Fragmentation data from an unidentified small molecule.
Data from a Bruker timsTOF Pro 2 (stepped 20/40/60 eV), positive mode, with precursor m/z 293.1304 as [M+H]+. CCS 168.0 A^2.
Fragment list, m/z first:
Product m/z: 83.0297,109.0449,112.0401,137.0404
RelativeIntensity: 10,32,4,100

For [M+H]+ the neutral molecule weighs 293.1304 - 1.0073 = 292.1231.
31 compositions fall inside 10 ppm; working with C15H17FN2O3 (+2.7 ppm; RDBE 8).
Assigned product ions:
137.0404 C8H6FO+, loss of C7H12N2O2
109.0449 C7H6F+, loss of C8H12N2O3; fluorobenzyl
Give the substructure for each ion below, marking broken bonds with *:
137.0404 *C(=O)c1ccc(F)cc1C
109.0449 *c1ccc(F)cc1C
Result: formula C15H17FN2O3, SMILES C(CNC(=O)c1ccc(F)cc1C)CN1C(=O)CCC1=O
